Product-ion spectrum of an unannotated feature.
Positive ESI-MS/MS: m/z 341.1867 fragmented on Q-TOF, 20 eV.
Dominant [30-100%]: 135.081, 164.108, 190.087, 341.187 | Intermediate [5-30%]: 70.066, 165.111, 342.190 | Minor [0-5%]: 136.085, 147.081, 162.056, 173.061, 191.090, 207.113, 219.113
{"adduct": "[M+H]+", "neutral_mass": "340.1787", "precursor_ion": "C20H25N2O3+", "formula": "C20H24N2O3", "smiles": "O(C)c1cc(CNC(=O)N2CCC(Oc3ccccc3)C2)ccc1C", "name": "(3S)-N-[(3-methoxy-4-methylphenyl)methyl]-3-phenoxypyrrolidine-1-carboxamide"}
